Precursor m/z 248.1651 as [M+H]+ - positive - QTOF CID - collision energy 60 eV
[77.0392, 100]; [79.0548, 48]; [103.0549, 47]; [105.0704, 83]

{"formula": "C15H21NO2", "smiles": "Cc1ccccc1CN1C(C)CCCC1C(=O)O"}
